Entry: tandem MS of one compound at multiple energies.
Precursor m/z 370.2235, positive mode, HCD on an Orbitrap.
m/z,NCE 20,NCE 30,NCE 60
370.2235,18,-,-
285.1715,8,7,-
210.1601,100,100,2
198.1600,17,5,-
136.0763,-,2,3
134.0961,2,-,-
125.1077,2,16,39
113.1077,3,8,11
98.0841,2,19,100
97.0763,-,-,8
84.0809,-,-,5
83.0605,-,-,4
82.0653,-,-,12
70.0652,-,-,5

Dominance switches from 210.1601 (C11H20N3O+) to 98.0841 (C5H10N2+) across the collision energy range.
Which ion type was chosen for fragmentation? [M+H]+
Q: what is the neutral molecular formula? C20H27N5O2
Structure, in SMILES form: C(=O)(NC1CC1)C(C)N1CCN(CCc2nc(-c3ccccc3)no2)CC1
